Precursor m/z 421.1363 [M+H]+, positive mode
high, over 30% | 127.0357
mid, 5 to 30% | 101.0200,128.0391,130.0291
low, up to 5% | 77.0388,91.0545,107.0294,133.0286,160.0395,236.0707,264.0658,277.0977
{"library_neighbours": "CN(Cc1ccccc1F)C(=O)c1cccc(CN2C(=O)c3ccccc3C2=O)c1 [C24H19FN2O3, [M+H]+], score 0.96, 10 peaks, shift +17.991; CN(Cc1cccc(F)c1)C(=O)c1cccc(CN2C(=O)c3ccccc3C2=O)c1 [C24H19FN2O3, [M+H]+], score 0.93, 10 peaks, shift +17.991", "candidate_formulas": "C15H29FO8S2 (+0.6 ppm), C24H18F2N2O3 (+1.1 ppm), C13H29N2O9PS (-9.8 ppm); 214 CHNOPSFCl formulas within 10 ppm", "formula": "C24H18F2N2O3", "fragments": "236.0707 C15H10NO2+; 160.0395 C9H6NO2+; 133.0286 C8H5O2+; 130.0291 C8H4NO+; 127.0357 C7H5F2+; 107.0294 C7H4F+; 91.0545 C7H7+", "diagnostic_ions": "91.0545 = benzyl/tropylium", "rdbe": "16", "groups": "amide, imide, benzene ring, aryl fluoride", "smiles": "CN(Cc1ccc(F)c(F)c1)C(=O)c1ccc(CN2C(=O)c3ccccc3C2=O)cc1", "instrument": "Bruker timsTOF Pro 2", "collision_energy": "60 eV", "ccs": "202.6"}
